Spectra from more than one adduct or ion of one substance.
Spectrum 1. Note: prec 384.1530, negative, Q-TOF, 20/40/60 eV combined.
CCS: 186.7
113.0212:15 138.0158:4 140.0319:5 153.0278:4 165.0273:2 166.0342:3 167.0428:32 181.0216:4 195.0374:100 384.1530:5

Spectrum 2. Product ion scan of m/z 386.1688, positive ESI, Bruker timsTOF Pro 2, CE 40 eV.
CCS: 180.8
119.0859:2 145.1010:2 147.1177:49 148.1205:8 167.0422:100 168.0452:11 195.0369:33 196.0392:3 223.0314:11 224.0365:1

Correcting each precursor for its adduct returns 385.1603 from 384.1530 as [M-H]-; 385.1615 from 386.1688 as [M+H]+.
Identify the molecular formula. C21H21F2N3O2
Annotate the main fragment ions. from the [M+H]+ precursor, 223.0314 C10H5F2N2O2+; 195.0369 C9H5F2N2O+; 167.0422 C8H5F2N2+
Molecular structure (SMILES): O=C(Cn1c(=O)cnc2cc(F)c(F)cc21)NCCc1c(C)cc(C)cc1C
Record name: 2-(6,7-difluoro-2-oxo-1,2-dihydroquinoxalin-1-yl)-N-[2-(2,4,6-trimethylphenyl)ethyl]acetamide
